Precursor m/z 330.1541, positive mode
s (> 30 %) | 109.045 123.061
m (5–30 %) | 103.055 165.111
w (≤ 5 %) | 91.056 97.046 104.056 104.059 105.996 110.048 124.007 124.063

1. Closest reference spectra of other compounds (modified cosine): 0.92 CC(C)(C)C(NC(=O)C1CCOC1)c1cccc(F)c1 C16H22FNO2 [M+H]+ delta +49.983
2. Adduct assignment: [M+H]+
3. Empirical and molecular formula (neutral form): C16H24FNO3S
4. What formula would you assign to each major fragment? 124.007 C2H6NO3S+; 109.045 C7H6F+
5. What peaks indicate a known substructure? 109.045 = fluorobenzyl
6. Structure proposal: c1(C(NC(=O)CS(=O)(=O)C(C)C)C(C)(C)C)cccc(F)c1
7. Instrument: Bruker timsTOF Pro 2
8. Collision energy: 40 eV
9. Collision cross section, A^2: 181.2
